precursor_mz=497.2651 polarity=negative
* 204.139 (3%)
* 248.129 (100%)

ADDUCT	[2M-H]-
FORMULA	C14H19NO3
PRECURSOR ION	C28H37N2O6-
FRAGMENTS	248.129 C14H18NO3-, 204.139 C13H18NO-
SMILES	C=C1CC(C)(C(=O)NC2CC2C2CC2C(=O)O)C1
INSTRUMENT	Bruker timsTOF Pro 2
COLLISION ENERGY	20 eV
CCS	222.1
